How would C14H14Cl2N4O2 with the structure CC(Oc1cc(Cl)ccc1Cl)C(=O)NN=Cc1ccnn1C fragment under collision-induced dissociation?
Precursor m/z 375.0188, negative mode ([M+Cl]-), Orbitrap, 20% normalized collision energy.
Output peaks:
strong (>30%): 160.9553 231.9920 339.0397
medium (5-30%): 214.9657 267.0190
weak (<5%): 123.0666 159.9714 177.0768
